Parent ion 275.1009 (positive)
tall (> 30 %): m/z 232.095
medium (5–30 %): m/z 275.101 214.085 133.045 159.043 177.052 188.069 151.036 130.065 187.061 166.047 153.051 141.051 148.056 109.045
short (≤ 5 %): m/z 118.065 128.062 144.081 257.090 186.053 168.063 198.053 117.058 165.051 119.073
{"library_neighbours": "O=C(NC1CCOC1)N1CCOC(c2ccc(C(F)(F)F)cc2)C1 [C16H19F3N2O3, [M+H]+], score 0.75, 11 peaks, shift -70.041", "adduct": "[M+H]+", "neutral_mass": "274.0929", "formula": "C12H13F3N2O2", "precursor_ion": "C12H14F3N2O2+", "fragments": "232.095 C11H13F3NO+, 214.085 C11H11F3N+, 177.052 C11H7F2+, 159.043 C8H6F3+, 133.045 C9H6F+", "smiles": "NC(=O)N1CCOC(c2ccc(C(F)(F)F)cc2)C1", "name": "2-[4-(trifluoromethyl)phenyl]morpholine-4-carboxamide", "instrument": "Bruker timsTOF Pro 2", "collision_energy": "20/40/60 eV combined", "ccs": "159.1"}
